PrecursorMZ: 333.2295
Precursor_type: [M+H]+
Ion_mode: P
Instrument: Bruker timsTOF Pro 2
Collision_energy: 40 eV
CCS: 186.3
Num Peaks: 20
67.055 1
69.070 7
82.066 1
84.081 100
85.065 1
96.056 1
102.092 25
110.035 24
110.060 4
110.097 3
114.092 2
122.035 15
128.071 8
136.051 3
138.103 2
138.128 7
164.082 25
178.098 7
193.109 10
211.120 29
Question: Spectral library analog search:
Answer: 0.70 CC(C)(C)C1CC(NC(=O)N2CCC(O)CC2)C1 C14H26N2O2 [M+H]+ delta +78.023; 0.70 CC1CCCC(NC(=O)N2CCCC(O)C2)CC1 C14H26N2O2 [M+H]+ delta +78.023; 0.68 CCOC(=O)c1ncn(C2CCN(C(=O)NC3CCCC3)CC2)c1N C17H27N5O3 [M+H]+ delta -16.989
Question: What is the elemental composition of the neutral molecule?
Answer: C18H28N4O2
Question: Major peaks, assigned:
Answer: 211.120 C9H15N4O2+; 193.109 C9H13N4O+; 164.082 C8H10N3O+; 128.071 C6H10NO2+; 122.035 C5H4N3O+; 110.035 C4H4N3O+; 102.092 C5H12NO+; 84.081 C5H10N+
Question: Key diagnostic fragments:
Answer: 84.081 = tetrahydropyridinium (piperidine type)
Question: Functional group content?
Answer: urea; piperidine; pyrazole
Question: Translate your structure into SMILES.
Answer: CC(C1CC1)n1cc(NC(=O)N2CCCC(OCC3CC3)C2)cn1
